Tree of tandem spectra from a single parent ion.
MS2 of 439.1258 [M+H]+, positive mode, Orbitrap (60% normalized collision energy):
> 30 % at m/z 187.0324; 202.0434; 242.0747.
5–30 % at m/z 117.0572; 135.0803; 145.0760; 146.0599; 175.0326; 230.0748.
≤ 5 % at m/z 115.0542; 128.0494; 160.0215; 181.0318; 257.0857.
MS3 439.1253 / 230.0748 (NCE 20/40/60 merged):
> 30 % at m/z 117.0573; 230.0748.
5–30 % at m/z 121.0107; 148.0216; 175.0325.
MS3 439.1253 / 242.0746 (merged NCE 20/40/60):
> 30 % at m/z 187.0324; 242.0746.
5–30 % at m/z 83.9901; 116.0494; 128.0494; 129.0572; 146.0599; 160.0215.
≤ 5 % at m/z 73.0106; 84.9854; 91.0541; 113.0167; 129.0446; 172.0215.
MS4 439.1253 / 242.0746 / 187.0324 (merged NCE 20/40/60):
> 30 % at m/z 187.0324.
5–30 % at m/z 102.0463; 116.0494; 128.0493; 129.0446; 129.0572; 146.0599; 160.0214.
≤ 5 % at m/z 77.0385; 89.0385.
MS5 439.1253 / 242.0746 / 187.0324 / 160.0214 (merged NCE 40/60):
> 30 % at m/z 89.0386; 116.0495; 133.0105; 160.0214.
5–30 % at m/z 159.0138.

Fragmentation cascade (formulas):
C22H23N4O2S2+, minus C10H11NO2S gives C12H12N3S+
C22H23N4O2S2+, minus C9H11NO2S gives C13H12N3S+, minus C3H5N gives C10H7N2S+, minus CHN gives C9H6NS+
Chemical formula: C22H22N4O2S2
Any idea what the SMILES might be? CCc1nn2c(CNS(=O)(=O)c3ccc4c(c3)CCC4)c(-c3ccccc3)nc2s1
Exam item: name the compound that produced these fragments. N-({2-ETHYL-6-PHENYLIMIDAZO[2,1-B][1,3,4]THIADIAZOL-5-YL}METHYL)-2,3-DIHYDRO-1H-INDENE-5-SULFONAMIDE
